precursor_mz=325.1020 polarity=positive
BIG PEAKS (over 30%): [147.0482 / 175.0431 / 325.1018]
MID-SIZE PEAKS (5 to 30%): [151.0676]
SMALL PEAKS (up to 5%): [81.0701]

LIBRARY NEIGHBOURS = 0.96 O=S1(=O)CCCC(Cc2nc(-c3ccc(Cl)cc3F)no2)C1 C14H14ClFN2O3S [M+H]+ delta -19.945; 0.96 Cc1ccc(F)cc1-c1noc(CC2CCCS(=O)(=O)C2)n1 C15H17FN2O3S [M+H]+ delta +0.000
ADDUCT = [M+H]+
FORMULA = C15H17FN2O3S
SMILES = Cc1ccc(F)c(-c2noc(CC3CCCS(=O)(=O)C3)n2)c1
INSTRUMENT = Bruker timsTOF Pro 2
COLLISION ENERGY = 20 eV
CCS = 169.3
